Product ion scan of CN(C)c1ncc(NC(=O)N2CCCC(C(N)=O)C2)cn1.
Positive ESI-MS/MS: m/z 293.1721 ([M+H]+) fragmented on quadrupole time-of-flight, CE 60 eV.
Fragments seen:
**s, >30%** 122.035 [C5H4N3O+], 150.054, 163.062 [C7H7N4O+], 165.077 [C7H9N4O+]
**m, 5-30%** 84.081 [C5H10N+], 121.027 [C7H5O2+], 149.046 [C6H5N4O+]
**w, <5%** 94.040 [C4H4N3+], 95.048 [C6H7O+], 110.072 [C5H8N3+], 121.044, 136.051 [C6H6N3O+], 138.067 [C6H8N3O+]
